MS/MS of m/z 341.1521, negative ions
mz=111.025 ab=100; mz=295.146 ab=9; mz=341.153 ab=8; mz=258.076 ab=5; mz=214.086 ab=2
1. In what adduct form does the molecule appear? [M+HCOO]-
2. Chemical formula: C15H21FN2O3
3. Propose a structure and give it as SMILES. C1COC(C)C1NC(=O)NC(C)COc1ccc(F)cc1
4. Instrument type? Bruker timsTOF Pro 2
5. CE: 20 eV
6. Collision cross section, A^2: 184.1
